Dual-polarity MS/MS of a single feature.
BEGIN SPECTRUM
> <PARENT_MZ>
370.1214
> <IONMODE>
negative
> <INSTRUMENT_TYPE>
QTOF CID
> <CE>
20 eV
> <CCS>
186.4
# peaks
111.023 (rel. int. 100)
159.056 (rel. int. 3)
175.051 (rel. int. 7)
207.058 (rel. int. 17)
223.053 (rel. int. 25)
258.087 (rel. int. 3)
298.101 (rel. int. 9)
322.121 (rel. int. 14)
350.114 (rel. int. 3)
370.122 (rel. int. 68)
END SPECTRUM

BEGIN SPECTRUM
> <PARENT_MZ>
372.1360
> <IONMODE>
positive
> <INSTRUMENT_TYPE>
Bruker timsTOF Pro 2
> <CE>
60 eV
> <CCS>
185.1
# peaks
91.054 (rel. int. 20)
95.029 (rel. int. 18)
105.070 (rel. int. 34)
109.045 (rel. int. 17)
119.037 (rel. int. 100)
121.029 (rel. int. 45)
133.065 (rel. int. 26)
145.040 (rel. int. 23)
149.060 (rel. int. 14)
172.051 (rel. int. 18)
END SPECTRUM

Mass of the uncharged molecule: 371.1287 from 370.1214 as [M-H]-, 371.1287 from 372.1360 as [M+H]+.
Formula: C19H18FN3O4
Fragments: from the [M-H]- precursor, 298.101 C16H13FN3O2-; 258.087 C13H12N3O3-; 175.051 C9H7N2O2-; 111.023 C9H3-
Smiles: CCOc1ccc(-c2nonc2NC(=O)C(C)Oc2ccccc2F)cc1
Name: N-[4-(4-ethoxyphenyl)-1,2,5-oxadiazol-3-yl]-2-(2-fluorophenoxy)propanamide
